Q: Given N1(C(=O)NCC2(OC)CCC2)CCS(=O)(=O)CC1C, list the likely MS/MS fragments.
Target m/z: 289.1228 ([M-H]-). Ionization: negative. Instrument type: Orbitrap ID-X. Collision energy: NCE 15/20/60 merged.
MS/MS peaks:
148.043: 100.0 "C5H10NO2S-", 183.114: 54.6 "C9H15N2O2-", 63.962: 36.8 "O2S-", 289.122: 13.4 "C12H21N2O4S-", 157.098: 9.7 "C7H13N2O2-", 131.017: 9.5 "C5H7O2S-", 41.998: 8.2 "CNO-", 151.087: 7.9 "C8H11N2O-", 78.986: 4.9 "CH3O2S-", 56.050: 4.1 "C3H6N-", 125.072: 2.9 "C6H9N2O-", 84.082: 2.8 "C5H10N-"
